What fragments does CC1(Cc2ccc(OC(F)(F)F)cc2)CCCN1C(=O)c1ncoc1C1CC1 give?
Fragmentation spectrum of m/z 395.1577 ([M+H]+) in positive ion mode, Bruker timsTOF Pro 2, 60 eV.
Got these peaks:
68.995:2 78.034:2 80.050:17 94.029:2 103.055:5 108.045:33 109.046:24 115.055:6 136.040:24 175.037:100 189.054:2
